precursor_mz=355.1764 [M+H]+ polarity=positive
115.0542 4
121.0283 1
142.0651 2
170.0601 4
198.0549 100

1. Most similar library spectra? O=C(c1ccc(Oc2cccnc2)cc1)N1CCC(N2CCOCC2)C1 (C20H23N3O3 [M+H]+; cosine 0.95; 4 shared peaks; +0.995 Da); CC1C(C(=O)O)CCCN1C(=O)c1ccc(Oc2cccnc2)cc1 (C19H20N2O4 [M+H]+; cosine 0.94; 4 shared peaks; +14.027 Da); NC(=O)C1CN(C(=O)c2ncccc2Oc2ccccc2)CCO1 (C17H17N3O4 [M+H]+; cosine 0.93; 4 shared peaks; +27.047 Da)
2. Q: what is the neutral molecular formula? C19H22N4O3
3. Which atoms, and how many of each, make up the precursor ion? C19H23N4O3+
4. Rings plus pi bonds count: 11
5. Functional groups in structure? amide, urea, benzene ring, pyridine, piperazine
6. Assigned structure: CCNC(=O)N1CCN(C(=O)c2cnccc2Oc2ccccc2)CC1
7. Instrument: Orbitrap ID-X
8. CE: NCE 60%
